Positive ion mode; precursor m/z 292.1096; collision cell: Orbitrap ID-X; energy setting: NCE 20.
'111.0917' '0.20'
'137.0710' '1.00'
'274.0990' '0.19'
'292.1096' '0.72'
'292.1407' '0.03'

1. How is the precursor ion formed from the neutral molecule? [M+H]+
2. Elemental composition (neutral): C14H14FN3O3
3. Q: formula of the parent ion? C14H15FN3O3+
4. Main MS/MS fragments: 274.0990 C14H13FN3O2+, 137.0710 C7H9N2O+, 111.0917 C6H11N2+
5. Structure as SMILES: Cc1nn(C)c(C)c1C(=O)Nc1ccc(F)c(C(=O)O)c1
